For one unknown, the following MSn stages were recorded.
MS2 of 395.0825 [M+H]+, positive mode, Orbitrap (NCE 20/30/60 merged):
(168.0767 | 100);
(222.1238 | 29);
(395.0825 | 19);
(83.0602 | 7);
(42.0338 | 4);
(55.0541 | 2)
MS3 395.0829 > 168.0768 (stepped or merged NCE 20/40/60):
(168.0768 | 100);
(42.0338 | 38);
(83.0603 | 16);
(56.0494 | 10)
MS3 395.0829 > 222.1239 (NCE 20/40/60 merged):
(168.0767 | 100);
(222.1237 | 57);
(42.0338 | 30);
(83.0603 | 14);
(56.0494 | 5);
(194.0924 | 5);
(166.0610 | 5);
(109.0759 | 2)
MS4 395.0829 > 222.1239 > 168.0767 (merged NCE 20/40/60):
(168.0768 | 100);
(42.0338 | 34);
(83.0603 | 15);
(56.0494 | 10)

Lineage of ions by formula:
C15H20BrN6O2+ -(C8H10BrN3)-> C7H10N3O2+
C15H20BrN6O2+ -(C4H4BrN3)-> C11H16N3O2+ -(C4H6)-> C7H10N3O2+
Formula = C15H19BrN6O2
Smiles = Cn1cc(N2CCC(Nc3ncc(Br)cn3)CC2)c(=O)n(C)c1=O
Name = 5-{4-[(5-bromopyrimidin-2-yl)amino]piperidin-1-yl}-1,3-dimethyl-1,2,3,4-tetrahydropyrimidine-2,4-dione
